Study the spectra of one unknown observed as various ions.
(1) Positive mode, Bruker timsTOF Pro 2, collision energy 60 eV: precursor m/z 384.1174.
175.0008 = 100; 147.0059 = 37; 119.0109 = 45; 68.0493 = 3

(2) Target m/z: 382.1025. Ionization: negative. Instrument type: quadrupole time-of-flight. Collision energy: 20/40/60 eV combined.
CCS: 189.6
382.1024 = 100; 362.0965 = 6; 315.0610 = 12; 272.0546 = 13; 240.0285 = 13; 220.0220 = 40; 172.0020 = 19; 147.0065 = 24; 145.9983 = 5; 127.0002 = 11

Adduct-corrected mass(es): 383.1101 from 384.1174 as [M+H]+; 383.1098 from 382.1025 as [M-H]-.
{"formula": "C17H16F3N3O4", "fragments": "from the [M+H]+ precursor, 175.0008 C7H2F3O2+; 147.0059 C6H2F3O+; 119.0109 C5H2F3+", "smiles": "COC1CC(c2nc(C3CC3)no2)N(C(=O)c2cc(F)c(F)c(O)c2F)C1"}
